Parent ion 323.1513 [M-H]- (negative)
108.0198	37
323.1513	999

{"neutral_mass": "324.1586", "formula": "C18H20N4O2", "precursor_ion": "C18H19N4O2-", "smiles": "O=C(Cn1ccc2ccccc21)Nc1cnn(C2CCOCC2)c1", "instrument": "Orbitrap ID-X", "collision_energy": "NCE 20%"}
